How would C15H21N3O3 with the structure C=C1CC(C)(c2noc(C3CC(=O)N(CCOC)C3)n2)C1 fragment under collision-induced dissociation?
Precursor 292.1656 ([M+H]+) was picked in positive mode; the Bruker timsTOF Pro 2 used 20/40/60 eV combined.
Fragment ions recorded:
Medium (5-30%): [82.066 [C5H8N+]	123.093 [C7H11N2+]	138.056]
Strong (>30%): [110.061 [C6H8NO+]	177.103 [C10H13N2O+]	180.078 [C8H10N3O2+]	260.140 [C14H18N3O2+]	292.166 [C15H22N3O3+]]
